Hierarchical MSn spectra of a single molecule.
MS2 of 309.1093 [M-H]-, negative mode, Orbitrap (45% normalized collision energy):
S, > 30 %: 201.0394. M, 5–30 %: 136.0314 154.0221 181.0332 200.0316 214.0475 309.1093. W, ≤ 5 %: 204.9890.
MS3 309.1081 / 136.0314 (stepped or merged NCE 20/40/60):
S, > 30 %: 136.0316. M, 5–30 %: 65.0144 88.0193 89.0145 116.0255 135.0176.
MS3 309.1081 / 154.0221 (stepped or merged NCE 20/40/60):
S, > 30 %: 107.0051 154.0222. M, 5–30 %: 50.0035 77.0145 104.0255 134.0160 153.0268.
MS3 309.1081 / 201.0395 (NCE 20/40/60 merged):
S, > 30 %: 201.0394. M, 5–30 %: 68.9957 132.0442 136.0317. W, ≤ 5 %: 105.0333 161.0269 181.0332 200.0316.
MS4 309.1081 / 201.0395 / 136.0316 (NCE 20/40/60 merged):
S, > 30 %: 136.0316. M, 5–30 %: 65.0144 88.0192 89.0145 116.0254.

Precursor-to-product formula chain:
C13H12F3N6-, minus C6H8N2 gives C7H4F3N4-
Formula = C13H13F3N6
Smiles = Cn1cc(CCNc2nccn3nc(C(F)(F)F)cc23)cn1
